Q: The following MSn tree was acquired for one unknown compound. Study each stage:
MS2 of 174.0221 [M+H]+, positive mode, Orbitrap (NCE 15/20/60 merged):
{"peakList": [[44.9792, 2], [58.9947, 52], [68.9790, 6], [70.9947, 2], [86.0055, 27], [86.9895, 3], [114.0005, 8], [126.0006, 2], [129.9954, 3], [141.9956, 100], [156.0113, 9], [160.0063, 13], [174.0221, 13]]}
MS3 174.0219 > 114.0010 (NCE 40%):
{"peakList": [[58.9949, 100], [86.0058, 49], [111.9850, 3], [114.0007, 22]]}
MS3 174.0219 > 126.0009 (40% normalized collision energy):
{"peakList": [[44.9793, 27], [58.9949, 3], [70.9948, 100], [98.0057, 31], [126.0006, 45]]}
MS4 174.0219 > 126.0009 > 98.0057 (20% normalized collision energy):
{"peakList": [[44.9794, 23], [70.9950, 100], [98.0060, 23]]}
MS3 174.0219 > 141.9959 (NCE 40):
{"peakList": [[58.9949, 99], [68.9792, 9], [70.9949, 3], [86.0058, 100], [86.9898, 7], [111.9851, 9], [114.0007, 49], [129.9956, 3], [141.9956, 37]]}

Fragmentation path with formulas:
C6H8NO3S+ -(C2H4O2)-> C4H4NOS+
C6H8NO3S+ -(CH4O2)-> C5H4NOS+ -(CO)-> C4H4NS+
C6H8NO3S+ -(CH4O)-> C5H4NO2S+
Question: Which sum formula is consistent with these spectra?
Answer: C6H7NO3S
Question: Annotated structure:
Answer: COCc1ncsc1C(=O)O
Question: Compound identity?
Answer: 4-(methoxymethyl)-1,3-thiazole-5-carboxylic acid
